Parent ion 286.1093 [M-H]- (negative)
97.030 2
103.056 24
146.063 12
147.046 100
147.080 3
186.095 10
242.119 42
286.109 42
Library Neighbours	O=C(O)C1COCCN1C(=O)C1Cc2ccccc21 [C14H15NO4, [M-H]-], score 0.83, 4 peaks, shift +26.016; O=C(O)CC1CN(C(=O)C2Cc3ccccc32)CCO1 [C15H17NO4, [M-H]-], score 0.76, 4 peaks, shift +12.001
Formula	C16H17NO4
Name	N-{4-oxaspiro[2.4]heptan-6-yl}-2-(3-oxo-1,3-dihydro-2-benzofuran-1-yl)acetamide
Smiles	O=C(CC1OC(=O)c2ccccc21)NC1COC2(CC2)C1
Instrument	Bruker timsTOF Pro 2
Collision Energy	20 eV
Ccs	178.7
